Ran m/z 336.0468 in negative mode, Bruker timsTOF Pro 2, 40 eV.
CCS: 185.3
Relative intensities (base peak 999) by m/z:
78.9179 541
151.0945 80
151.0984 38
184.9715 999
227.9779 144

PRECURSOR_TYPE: [M-H]-
What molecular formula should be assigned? C13H16BrN5O
Main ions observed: 227.9779 C7H7BrN3O-; 184.9715 C6H6BrN2-; 78.9179 Br-
Are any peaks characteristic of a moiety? 78.9179 = bromide
Report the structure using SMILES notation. Cc1nc(CNC(=O)c2[nH]nc(C3CC3)c2Br)[nH]c1C
